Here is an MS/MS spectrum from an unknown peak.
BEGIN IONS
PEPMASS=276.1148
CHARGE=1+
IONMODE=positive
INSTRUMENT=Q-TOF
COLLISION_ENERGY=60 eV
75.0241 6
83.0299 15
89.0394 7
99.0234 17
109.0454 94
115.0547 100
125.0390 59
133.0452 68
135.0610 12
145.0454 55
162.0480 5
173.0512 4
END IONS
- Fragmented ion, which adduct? [M+H]+
- Empirical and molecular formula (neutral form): C14H14FN3O2
- Identify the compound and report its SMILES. Cc1noc(CNC(=O)C2CC2c2cccc(F)c2)n1
